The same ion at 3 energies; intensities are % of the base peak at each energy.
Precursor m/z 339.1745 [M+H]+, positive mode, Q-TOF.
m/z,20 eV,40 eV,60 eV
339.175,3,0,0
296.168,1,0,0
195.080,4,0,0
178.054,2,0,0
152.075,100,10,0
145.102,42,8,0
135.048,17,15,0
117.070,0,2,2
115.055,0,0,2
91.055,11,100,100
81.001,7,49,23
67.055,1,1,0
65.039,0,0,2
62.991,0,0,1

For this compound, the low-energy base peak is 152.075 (C5H14NO2S+) and the high-energy base peak is 91.055 (C7H7+).
Formula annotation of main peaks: 152.075 C5H14NO2S+, 145.102 C11H13+, 135.048 C5H11O2S+, 91.055 C7H7+, 81.001 CH5O2S+. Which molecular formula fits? C17H26N2O3S. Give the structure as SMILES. CC(CCS(C)(=O)=O)NC(=O)NC(c1ccccc1)C1CCC1. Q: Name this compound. 1-[cyclobutyl(phenyl)methyl]-3-(4-methanesulfonylbutan-2-yl)urea.
